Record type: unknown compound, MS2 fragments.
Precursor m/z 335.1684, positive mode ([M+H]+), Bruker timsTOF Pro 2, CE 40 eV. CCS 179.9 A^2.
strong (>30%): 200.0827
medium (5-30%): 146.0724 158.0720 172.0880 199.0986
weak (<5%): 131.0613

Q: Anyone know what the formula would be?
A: C17H20F2N4O
Q: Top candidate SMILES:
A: O=C(CCc1nncn1-c1ccccc1)NCC1CCC(F)(F)C1
